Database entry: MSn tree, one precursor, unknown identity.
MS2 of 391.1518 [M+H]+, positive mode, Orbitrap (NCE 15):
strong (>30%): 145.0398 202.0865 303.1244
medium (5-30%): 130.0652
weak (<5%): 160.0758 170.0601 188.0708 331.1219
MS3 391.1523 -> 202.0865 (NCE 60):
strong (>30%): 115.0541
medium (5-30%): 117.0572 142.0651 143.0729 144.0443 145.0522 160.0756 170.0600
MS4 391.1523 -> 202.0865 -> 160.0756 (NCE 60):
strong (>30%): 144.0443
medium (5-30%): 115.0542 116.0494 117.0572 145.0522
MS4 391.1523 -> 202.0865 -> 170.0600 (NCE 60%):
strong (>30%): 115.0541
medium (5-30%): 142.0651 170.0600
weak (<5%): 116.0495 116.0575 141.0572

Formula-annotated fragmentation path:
C20H19N6O3+ -(C8H7N5O)-> C12H12NO2+ -(C2H2O)-> C10H10NO+
C20H19N6O3+ -(C8H7N5O)-> C12H12NO2+ -(CH4O)-> C11H8NO+
Elemental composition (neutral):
C20H18N6O3
What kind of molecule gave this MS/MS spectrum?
Benzene and substituted derivatives / Benzoic acids and derivatives
What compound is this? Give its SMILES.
[nH]1cc(CC(NC(=O)c2cccc(-n3cnnn3)c2)C(=O)OC)c2ccccc12
